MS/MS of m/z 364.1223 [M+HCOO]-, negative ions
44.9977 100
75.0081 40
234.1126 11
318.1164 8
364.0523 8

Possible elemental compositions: C17H21NO3S (-0.4 ppm), C9H23ClFN5O2S (-1.3 ppm), C10H15F6N5 (+2.9 ppm), C12H24F3NOS2 (-3.3 ppm); 21 CHNOPSFCl formulas within 5 ppm
Which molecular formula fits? C17H21NO3S
Assigned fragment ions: 318.1164 C17H20NO3S-; 234.1126 C13H16NO3-
Ring/double-bond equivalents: 8
Structure, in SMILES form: CC(C)c1ccc(OCC(=O)NCC(O)c2cccs2)cc1
MS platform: Orbitrap ID-X
CE: 20% (normalized)
